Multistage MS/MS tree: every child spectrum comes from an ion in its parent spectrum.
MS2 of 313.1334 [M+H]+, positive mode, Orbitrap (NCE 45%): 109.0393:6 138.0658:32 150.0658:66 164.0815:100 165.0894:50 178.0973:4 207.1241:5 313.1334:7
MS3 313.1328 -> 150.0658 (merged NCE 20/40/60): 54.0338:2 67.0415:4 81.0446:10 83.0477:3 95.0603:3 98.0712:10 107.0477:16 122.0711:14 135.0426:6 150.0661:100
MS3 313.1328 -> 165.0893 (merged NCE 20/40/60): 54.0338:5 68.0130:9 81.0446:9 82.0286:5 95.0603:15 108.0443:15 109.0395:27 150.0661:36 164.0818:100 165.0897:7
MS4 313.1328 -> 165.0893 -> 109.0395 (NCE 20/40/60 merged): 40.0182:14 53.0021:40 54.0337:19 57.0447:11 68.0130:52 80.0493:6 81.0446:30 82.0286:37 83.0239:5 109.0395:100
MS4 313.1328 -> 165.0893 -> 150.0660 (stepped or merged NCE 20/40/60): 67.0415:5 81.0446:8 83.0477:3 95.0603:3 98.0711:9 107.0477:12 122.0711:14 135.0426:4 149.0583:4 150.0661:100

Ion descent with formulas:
C13H21N4O3S+ -(C6H13NO2S)-> C7H8N3O+
C13H21N4O3S+ -(C5H10NO2S)-> C8H11N3O+ -(C3H6N)-> C5H5N2O+
C13H21N4O3S+ -(C5H10NO2S)-> C8H11N3O+ -(CH3)-> C7H8N3O+
Formula: C13H20N4O3S
Smiles: COc1ccnc(N2CC(CN(C)S(=O)(=O)C3CC3)C2)n1
